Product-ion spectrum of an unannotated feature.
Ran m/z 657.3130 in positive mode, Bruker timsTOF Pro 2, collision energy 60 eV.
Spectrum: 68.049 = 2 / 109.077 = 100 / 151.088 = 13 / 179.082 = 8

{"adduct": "[2M+H]+", "formula": "C17H20N4O3", "name": "3-(3,4-dimethoxyphenyl)-5-[2-(3,5-dimethyl-1H-pyrazol-4-yl)ethyl]-1,2,4-oxadiazole", "smiles": "COc1ccc(-c2noc(CCc3c(C)n[nH]c3C)n2)cc1OC"}
